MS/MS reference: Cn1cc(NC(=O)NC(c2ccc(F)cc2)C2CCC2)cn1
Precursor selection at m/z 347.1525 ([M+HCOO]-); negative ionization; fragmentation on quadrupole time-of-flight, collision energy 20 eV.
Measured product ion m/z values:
80.050 | 3 <C5H6N->,
80.053 | 3,
96.057 | 6 <C4H6N3->,
176.050 | 6,
204.083 | 57 <C12H11FNO->,
301.147 | 100 <C16H18FN4O->
